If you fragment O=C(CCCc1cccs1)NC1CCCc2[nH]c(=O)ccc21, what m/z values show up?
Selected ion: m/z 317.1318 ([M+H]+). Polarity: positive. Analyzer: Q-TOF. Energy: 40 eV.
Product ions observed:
INTENSE (30-100%)	148.0767 [C9H10NO+]
MODERATE (5-30%)	103.0553 120.0818 [C8H10N+] 130.0662 [C9H8N+] 131.0503 [C9H7O+]
FAINT (0-5%)	133.0532 [C8H7NO+] 153.0377 [C8H9OS+]
